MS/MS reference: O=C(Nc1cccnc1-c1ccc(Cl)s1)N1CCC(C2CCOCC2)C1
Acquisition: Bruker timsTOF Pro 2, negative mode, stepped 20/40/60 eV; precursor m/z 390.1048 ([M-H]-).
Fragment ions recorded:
mz,intensity
141.046,2
154.054,4
155.049,13
172.010,6
173.018,14
182.073,3
198.998,14
234.975,4
242.039,3
294.162,33
354.130,34
390.106,100
Ion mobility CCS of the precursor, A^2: 193.0
